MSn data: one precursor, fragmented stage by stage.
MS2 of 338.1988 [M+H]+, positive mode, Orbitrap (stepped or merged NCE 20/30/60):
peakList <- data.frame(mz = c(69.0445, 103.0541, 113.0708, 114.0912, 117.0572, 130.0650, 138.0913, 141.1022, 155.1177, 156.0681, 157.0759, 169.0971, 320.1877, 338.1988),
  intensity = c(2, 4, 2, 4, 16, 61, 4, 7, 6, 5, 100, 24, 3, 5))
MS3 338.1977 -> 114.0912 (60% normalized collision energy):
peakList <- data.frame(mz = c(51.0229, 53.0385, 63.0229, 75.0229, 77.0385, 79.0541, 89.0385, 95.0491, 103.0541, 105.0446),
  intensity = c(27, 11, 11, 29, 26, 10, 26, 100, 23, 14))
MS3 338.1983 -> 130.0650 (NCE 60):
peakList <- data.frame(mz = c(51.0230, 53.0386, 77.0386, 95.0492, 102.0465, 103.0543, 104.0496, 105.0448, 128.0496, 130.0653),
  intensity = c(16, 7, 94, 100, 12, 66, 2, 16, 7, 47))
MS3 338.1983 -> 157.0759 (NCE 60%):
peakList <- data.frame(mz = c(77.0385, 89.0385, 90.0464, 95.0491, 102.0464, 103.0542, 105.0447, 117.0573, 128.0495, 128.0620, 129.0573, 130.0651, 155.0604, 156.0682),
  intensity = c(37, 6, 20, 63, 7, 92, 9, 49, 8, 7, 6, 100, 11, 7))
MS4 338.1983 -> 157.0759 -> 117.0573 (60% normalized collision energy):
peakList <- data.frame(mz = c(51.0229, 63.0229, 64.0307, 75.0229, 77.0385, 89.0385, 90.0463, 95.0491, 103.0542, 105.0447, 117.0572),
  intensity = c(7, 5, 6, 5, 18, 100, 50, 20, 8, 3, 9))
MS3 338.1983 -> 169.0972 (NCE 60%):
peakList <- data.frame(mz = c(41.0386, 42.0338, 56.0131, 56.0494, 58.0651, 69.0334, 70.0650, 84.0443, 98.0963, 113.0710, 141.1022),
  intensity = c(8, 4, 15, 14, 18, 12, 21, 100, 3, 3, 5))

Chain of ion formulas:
C19H24N5O+ -(C13H12N4)-> C6H12NO+
C19H24N5O+ -(C10H16N4O)-> C9H8N+
C19H24N5O+ -(C9H15N3O)-> C10H9N2+ -(C2H2N)-> C8H7N+
{"formula": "C19H23N5O", "smiles": "OC1CC(Cn2cccn2)CC1NCc1ccnn1-c1ccccc1"}
